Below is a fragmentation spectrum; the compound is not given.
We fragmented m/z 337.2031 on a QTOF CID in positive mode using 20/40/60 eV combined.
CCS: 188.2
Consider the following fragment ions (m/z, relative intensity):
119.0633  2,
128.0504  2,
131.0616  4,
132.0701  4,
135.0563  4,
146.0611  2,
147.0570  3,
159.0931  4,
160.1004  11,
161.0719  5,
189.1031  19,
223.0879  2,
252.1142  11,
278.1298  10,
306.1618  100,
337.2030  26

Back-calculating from [M+H]+, 337.2031 - 1.0073 yields a neutral mass of 336.1958 Da.
10 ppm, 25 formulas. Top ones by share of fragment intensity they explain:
C12H26ClFN8 +1.6 ppm, 95%
C20H24N4O +2.4 ppm, 99%
C18H29N2O2P -2.5 ppm, 99%
C19H29ClN2O -3.0 ppm, 98%
C13H21FN10 +7.0 ppm, 94%
Parsimony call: C20H24N4O (+2.4 ppm, RDBE 11) beats C18H29N2O2P, which covers the fragments equally but needs more heteroatom kinds.
So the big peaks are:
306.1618 C19H20N3O+, loss of methylamine (CH5N)
278.1298 C17H16N3O+, loss of C3H9N
252.1142 C15H14N3O+, loss of C5H11N
189.1031 C11H13N2O+, loss of C9H12N2
160.1004 C10H12N2+, loss of C10H13N2O
Taken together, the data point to CNC1CCCN(c2ccc(C(=O)N3CCc4ccccc43)cn2)C1 (C20H24N4O).
